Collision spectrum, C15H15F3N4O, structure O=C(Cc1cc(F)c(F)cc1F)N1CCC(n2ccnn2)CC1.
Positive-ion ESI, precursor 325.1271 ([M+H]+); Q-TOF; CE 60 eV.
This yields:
84.0820/22; 125.0203/6; 145.0269/100.
Collision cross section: 171.7
